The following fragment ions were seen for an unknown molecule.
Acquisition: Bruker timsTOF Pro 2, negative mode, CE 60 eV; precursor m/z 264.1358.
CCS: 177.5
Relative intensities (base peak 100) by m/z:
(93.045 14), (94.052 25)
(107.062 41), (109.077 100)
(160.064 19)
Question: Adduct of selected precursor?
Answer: [M-H]-
Question: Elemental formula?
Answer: C13H19N3O3
Question: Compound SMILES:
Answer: Cc1nn(C)c(C)c1C(=O)N1CCC(C)(C(=O)O)C1
